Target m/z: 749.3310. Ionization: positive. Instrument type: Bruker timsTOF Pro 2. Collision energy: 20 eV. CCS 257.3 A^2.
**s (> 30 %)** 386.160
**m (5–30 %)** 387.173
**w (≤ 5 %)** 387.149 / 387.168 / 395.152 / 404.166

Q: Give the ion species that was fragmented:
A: [2M+Na]+
Q: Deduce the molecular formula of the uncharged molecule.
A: C20H21N5O2
